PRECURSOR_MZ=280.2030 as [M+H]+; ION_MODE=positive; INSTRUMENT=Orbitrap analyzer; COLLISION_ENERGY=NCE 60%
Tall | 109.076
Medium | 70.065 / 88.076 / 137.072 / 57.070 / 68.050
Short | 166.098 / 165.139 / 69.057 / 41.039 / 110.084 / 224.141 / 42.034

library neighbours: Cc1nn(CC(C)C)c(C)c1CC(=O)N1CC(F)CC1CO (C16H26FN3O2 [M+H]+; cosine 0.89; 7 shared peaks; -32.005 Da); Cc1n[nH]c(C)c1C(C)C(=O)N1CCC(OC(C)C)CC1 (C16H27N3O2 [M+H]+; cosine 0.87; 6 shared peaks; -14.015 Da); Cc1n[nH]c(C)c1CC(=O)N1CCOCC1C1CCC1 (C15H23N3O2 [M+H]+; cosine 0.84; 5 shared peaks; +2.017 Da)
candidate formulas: C13H30NO3P (-2.2 ppm), C14H30ClNO2 (-2.8 ppm), C15H25N3O2 (+3.7 ppm); 5 CHNOPSFCl formulas within 5 ppm
formula: C15H25N3O2
fragments: 166.098 C8H12N3O+; 165.139 C10H17N2+; 137.072 C7H9N2O+; 109.076 C6H9N2+; 88.076 C4H10NO+; 70.065 C4H8N+; 68.050 C4H6N+; 57.070 C4H9+
smiles: Cc1nn(CC(C)C)c(C)c1CC(=O)N1CC(C)(O)C1
